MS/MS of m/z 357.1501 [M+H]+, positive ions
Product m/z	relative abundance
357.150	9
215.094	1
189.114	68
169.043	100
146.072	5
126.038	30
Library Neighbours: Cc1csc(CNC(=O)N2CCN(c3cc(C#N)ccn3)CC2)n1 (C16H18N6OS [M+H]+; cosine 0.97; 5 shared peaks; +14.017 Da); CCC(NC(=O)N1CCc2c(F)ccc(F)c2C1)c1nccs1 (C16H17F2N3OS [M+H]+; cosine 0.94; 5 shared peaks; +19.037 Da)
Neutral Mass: 356.1419
Candidate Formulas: C17H20N6OS (+2.5 ppm), C9H21F5N6OS (+3.0 ppm), C14H18F2N6O3 (+5.6 ppm); 77 CHNOPSFCl formulas within 10 ppm
Formula: C17H20N6OS
Name: 4-(3-cyanopyridin-2-yl)-N-[(2-ethyl-1,3-thiazol-4-yl)methyl]piperazine-1-carboxamide
Smiles: CCc1nc(CNC(=O)N2CCN(c3ncccc3C#N)CC2)cs1
Instrument: Bruker timsTOF Pro 2
Collision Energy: 20 eV
Ccs: 186.2
